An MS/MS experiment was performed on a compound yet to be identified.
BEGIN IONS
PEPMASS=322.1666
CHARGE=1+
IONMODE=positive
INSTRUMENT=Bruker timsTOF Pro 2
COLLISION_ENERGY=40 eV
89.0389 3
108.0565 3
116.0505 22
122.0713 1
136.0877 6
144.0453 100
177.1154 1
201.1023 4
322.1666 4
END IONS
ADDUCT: [M+H]+
FORMULA: C18H19N5O
GROUPS: amide; nitrile; benzene ring
SMILES: N#CCc1cccc(C(=O)N2CCCN(c3cccnn3)CC2)c1
